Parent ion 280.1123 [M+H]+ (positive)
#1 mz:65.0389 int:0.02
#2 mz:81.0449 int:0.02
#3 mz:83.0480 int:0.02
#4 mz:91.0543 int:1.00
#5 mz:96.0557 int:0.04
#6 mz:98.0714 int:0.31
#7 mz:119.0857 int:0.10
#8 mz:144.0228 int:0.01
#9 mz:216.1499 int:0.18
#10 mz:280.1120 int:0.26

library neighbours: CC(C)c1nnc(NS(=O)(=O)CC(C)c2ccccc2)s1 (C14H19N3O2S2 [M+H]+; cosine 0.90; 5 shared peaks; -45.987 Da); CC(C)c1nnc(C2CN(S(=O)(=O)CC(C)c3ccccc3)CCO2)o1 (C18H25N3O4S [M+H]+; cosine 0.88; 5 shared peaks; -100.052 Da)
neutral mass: 279.1041
candidate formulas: C11H22NO3PS (-2.8 ppm), C13H17N3O2S (+3.1 ppm), C12H19ClFNO3 (+4.6 ppm), C10H15F2N3O4 (+7.0 ppm), C15H18ClNO2 (+8.7 ppm); 25 CHNOPSFCl formulas within 10 ppm
formula: C13H17N3O2S
fragments: 119.0857 C9H11+; 98.0714 C4H8N3+; 96.0557 C4H6N3+; 91.0543 C7H7+
smiles: O=S(=O)(CC(C)c1ccccc1)Nc1ccnn1C
name: N-(1-methyl-1H-pyrazol-5-yl)-2-phenylpropane-1-sulfonamide
instrument: Bruker timsTOF Pro 2
collision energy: stepped 20/40/60 eV
ccs: 160.6
